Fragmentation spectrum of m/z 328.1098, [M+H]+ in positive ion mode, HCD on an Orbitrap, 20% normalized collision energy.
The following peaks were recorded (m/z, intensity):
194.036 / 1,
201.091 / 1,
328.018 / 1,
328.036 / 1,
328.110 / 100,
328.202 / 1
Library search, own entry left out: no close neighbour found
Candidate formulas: C10H14FN9OS (-0.3 ppm), C19H18ClNO2 (-0.3 ppm), C11H20Cl2FN5O (-1.1 ppm), C10H22N3O5PS (+2.3 ppm), C9H18F5N3O2S (-4.5 ppm); 29 CHNOPSFCl formulas within 5 ppm
Elemental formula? C19H18ClNO2
Hydrogen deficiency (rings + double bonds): 11
